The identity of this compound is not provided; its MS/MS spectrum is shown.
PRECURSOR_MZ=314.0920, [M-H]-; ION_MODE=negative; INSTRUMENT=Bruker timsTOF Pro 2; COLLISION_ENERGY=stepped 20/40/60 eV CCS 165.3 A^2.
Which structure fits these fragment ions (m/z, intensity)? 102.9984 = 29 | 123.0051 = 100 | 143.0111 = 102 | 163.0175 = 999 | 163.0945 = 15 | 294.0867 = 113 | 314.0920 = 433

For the [M-H]- case the neutral comes to 314.0920 + 1.0073 = 315.0993 Da.
Neutral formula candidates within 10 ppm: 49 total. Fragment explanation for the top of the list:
C14H13F4N3O -0.6 ppm, 100%
C9H19FN3O6P -0.9 ppm, 100%
C9H11F2N9O2 -3.5 ppm, 100%
C8H18FN5O5S -6.3 ppm, 100%
C14H13F4N3O or C9H11F2N9O2? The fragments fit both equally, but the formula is C14H13F4N3O (-0.6 ppm, RDBE 8).
Peak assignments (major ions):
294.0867 C14H11F3N3O-, loss of hydrogen fluoride (FH)
163.0175 C7H3F4-, loss of C7H9N3O
143.0111 C7H2F3-, loss of C7H10FN3O
123.0051 C7HF2-, loss of C7H11F2N3O
The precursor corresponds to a C14H13F4N3O species with structure Cc1nn(C)c(NC(=O)c2ccc(F)cc2C(F)(F)F)c1C.
